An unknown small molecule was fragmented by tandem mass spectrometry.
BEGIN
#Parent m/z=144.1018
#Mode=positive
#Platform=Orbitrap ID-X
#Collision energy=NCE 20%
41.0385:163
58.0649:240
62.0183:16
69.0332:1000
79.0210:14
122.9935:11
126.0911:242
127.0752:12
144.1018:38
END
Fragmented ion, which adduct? [M+H]+
From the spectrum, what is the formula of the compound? C7H13NO2
Connectivity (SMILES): C=C(C)C(=O)NCC(C)O
Name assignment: N-(2-Hydroxypropyl)methacrylamide
